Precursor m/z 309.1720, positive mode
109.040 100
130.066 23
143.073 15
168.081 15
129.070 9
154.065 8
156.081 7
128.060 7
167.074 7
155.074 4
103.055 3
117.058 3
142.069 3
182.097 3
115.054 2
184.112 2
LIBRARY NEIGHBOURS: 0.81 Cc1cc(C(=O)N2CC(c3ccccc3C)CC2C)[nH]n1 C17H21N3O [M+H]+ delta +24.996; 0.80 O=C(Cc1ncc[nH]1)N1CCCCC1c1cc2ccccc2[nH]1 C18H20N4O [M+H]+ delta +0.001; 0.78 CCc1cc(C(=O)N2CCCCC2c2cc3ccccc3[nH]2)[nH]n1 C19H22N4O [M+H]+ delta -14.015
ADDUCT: [M+H]+
FORMULA: C18H20N4O
FRAGMENTS: 168.081 C12H10N+, 143.073 C10H9N+, 130.066 C9H8N+, 129.070 C10H9+, 109.040 C5H5N2O+
GROUPS: amide, benzene ring, indole, piperidine, pyrazole
SMILES: Cn1nccc1C(=O)N1CCCCC1c1cc2ccccc2[nH]1
INSTRUMENT: Bruker timsTOF Pro 2
COLLISION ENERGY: 60 eV
CCS: 173.7
